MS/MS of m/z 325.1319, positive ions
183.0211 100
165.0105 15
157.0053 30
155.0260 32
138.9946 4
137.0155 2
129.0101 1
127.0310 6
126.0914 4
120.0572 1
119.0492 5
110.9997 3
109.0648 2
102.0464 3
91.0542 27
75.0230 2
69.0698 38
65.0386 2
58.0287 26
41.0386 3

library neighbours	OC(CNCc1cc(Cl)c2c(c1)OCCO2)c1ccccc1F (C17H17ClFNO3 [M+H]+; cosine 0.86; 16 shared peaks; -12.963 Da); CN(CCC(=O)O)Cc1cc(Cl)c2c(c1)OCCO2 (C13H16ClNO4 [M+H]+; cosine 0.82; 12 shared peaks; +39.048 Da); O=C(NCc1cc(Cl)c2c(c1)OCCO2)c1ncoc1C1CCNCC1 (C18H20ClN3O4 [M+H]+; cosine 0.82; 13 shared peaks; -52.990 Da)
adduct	[M+H]+
neutral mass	324.1241
candidate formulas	C11H18F2N4O5 (+0.3 ppm), C17H16F4N2 (-1.0 ppm), C16H21ClN2O3 (+1.7 ppm), C14H26ClO4P (-3.4 ppm), C14H17FN4O4 (+3.8 ppm); 22 CHNOPSFCl formulas within 5 ppm
formula	C16H21ClN2O3
fragments	183.0211 C9H8ClO2+, 157.0053 C7H6ClO2+, 155.0260 C8H8ClO+, 91.0542 C7H7+, 69.0698 C5H9+
smiles	CN(C(=O)NCc1cc(Cl)c2c(c1)OCCO2)C1CCCC1
instrument	Orbitrap ID-X
collision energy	NCE 60
